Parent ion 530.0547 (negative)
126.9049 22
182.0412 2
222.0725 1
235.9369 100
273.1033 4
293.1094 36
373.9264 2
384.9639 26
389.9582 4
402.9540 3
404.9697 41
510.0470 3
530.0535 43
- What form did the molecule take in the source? [M-H]-
- So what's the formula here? C21H21F3IN3O2
- What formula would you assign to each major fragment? 235.9369 C6H4FIN-; 126.9049 I-
- Is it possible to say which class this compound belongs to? Benzene and substituted derivatives / Benzoic acids and derivatives
- Molecule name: Cobimetinib
- Which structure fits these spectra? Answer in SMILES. O=C(c1ccc(F)c(F)c1Nc1ccc(I)cc1F)N1CC(O)(C2CCCCN2)C1
- Instrument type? Orbitrap ID-X
- CE: NCE 20
